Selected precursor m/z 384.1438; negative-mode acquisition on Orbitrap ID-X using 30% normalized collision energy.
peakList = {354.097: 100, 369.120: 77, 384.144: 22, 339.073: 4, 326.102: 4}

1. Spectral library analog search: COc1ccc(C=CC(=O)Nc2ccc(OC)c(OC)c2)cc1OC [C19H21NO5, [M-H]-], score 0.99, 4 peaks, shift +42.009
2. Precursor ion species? [M-H]-
3. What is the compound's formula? C21H23NO6
4. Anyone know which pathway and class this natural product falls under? Alkaloids > Tyrosine alkaloids > Phenethylisoquinoline alkaloids
5. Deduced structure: COc1c(O)cc2c(c1OC)-c1ccc(OC)c(=O)cc1C(NC(C)=O)CC2
6. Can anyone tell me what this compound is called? 3-Desmethylcolchicine
